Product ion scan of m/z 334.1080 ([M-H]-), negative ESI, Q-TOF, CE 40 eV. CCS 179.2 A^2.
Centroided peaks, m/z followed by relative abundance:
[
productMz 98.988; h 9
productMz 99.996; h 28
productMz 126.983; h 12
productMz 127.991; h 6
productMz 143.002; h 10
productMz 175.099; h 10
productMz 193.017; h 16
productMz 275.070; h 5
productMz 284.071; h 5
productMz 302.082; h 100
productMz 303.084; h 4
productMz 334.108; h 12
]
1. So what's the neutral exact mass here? 335.1149
2. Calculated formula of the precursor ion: C15H17ClN5O2-
3. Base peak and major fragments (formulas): 302.082 C14H13ClN5O-, 193.017 C9H6ClN2O-, 99.996 C4H3ClN-
4. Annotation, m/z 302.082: C14H13ClN5O-
5. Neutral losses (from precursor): CH4O (methanol) to 302.082
6. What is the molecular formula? C15H18ClN5O2
7. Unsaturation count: 9
8. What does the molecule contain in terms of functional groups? amide; methoxy; pyrrolidine; aryl chloride
9. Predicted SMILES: COC1CC(c2nnc3n2CCC3)N(C(=O)c2cc(Cl)c[nH]2)C1
